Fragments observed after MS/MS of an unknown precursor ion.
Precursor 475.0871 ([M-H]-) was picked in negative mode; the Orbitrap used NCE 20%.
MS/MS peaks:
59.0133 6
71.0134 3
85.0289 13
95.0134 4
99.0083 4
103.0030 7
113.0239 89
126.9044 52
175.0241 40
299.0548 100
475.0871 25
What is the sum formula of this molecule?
C22H20O12
Structure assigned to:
DiosMetin 7-O-beta-D-Glucuronide
Deduced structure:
COc1ccc(-c2cc(=O)c3c(O)cc(OC4OC(C(=O)O)C(O)C(O)C4O)cc3o2)cc1O
